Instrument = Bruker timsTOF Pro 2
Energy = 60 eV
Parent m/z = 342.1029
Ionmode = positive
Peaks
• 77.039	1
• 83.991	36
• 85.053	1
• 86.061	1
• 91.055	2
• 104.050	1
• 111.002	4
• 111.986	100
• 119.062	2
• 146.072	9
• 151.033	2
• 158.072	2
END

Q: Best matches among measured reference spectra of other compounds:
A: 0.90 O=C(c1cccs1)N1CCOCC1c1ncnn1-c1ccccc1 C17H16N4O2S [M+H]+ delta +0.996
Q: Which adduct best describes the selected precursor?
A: [M+H]+
Q: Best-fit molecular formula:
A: C16H15N5O2S
Q: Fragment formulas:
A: 146.072 C8H8N3+, 111.986 C4H2NOS+, 111.002 C4H3N2S+, 83.991 C3H2NS+
Q: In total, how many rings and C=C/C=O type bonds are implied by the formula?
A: 12
Q: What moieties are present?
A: amide; benzene ring; morpholine
Q: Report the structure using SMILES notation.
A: O=C(c1ccsn1)N1CCOCC1c1ncnn1-c1ccccc1
